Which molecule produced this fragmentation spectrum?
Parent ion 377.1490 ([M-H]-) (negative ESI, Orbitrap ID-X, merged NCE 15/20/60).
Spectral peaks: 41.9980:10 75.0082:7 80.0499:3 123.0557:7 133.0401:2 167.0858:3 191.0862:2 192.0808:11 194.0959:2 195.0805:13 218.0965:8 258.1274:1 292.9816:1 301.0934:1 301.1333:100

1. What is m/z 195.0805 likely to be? C14H11O-
2. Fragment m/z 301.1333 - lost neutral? C2H4O3
3. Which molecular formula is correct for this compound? C22H22N2O4
4. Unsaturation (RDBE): 13
5. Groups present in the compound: carboxylic acid, methoxy, benzene ring, pyrimidine
6. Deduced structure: COC(c1ccccc1)(c1ccccc1)C(Oc1nc(C)cc(C)n1)C(=O)O
7. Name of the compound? Ambrisentan
